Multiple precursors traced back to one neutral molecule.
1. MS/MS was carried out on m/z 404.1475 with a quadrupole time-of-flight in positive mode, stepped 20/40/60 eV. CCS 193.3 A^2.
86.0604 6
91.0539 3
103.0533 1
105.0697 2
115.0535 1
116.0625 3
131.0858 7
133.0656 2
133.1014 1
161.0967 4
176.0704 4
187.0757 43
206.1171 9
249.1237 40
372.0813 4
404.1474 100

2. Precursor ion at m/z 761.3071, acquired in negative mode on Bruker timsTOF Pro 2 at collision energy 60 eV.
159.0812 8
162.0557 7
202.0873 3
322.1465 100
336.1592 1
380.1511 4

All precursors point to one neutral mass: 381.1583 from 404.1475 as [M+Na]+; 381.1572 from 761.3071 as [2M-H]-.
Formula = C22H23NO5
Fragments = from the [2M-H]- precursor, 380.1511 C22H22NO5-, 322.1465 C20H20NO3-, 202.0873 C12H12NO2-, 162.0557 C9H8NO2-, 159.0812 C11H11O-
Smiles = Cc1ccc(C)c2c(C)c(C(=O)NCCc3ccc(OCC(=O)O)cc3)oc12
Name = 2-(4-{2-[(3,4,7-trimethyl-1-benzofuran-2-yl)formamido]ethyl}phenoxy)acetic acid
